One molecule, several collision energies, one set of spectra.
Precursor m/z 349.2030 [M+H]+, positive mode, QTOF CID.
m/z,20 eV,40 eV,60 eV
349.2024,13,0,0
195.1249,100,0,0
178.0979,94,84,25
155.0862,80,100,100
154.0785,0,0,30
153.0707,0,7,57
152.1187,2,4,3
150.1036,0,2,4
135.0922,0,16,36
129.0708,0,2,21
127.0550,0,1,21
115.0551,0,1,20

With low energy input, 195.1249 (C9H15N4O+) is the prominent product ion; with high energy input, 155.0862 (C12H11+) is.
Question: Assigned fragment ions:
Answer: 195.1249 C9H15N4O+; 178.0979 C9H12N3O+; 155.0862 C12H11+; 154.0785 C12H10+; 153.0707 C12H9+; 135.0922 C8H11N2+; 129.0708 C10H9+; 127.0550 C10H7+
Question: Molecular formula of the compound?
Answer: C21H24N4O
Question: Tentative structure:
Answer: CC(NC(=O)N1CCC(c2c[nH]cn2)CC1)c1cccc2ccccc12
